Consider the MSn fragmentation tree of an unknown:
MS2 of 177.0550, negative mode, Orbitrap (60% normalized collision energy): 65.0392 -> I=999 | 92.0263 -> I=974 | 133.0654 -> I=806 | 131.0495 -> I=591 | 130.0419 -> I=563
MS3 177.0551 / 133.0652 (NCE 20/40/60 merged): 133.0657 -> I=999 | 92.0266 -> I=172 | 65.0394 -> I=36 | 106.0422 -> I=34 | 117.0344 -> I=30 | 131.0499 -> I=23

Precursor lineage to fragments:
C10H9O3-, minus CO2 gives C9H9O-
How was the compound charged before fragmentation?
[M-H]-
Molecular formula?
C10H10O3
Annotation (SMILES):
O=C(O)C1CC1c1cccc(O)c1
